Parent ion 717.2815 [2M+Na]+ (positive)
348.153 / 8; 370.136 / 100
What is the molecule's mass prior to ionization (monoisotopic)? 347.1457
Chemical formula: C15H20F3N3O3
Determine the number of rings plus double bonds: 6
Which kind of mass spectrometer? Bruker timsTOF Pro 2
Energy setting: 20 eV
Collision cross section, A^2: 258.0
